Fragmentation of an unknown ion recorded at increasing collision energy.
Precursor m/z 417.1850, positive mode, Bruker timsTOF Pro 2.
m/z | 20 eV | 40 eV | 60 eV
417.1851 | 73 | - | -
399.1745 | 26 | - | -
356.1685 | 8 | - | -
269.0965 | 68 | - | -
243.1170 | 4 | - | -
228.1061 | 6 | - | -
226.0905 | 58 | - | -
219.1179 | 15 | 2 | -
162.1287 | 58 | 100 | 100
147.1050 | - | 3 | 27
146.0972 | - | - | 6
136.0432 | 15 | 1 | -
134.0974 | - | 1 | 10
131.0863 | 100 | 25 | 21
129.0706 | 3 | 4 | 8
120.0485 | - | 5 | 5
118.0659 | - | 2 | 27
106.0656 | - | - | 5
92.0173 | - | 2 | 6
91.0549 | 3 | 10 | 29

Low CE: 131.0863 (C10H11+) most intense. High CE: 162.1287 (C11H16N+) most intense.
adduct	[M+H]+
fragments	399.1745 C22H27N2O3S+, 226.0905 C11H16NO2S+, 162.1287 C11H16N+, 147.1050 C10H13N+, 136.0432 C4H10NO2S+, 131.0863 C10H11+, 118.0659 C8H8N+, 91.0549 C7H7+
formula	C22H28N2O4S
smiles	CCN(CC)S(=O)(=O)c1ccc(CNC(=O)C2(O)CCc3ccccc3C2)cc1
name	N-{[4-(diethylsulfamoyl)phenyl]methyl}-2-hydroxy-1,2,3,4-tetrahydronaphthalene-2-carboxamide
